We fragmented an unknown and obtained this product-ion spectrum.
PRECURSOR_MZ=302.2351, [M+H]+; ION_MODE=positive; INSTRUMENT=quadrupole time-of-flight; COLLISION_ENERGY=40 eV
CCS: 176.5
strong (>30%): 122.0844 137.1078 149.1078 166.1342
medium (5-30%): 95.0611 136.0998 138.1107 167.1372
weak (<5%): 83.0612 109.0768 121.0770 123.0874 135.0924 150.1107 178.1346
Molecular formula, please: C17H27N5
Connectivity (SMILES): Cc1cn2c(n1)C(CNCc1c[nH]nc1C(C)(C)C)CCC2
